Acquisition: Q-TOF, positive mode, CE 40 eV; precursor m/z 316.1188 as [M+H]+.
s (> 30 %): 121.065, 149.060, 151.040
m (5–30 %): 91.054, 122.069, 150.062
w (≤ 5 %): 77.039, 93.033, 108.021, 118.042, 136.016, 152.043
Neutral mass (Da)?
315.1107
Which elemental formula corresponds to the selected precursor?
C17H18NO5+
List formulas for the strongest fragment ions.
151.040 C8H7O3+; 149.060 C9H9O2+; 121.065 C8H9O+; 118.042 C8H6O+; 91.054 C7H7+; 77.039 C6H5+
Identify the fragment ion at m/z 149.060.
C9H9O2+
Assign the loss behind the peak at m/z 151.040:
C9H11NO2
Which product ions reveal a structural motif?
91.054 = benzyl/tropylium; 77.039 = phenyl
What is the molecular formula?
C17H17NO5
Determine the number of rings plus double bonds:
10
What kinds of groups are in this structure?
ester, amide, phenol, methoxy, benzene ring
Report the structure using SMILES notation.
COC(=O)c1ccc(CNC(=O)c2cccc(OC)c2O)cc1
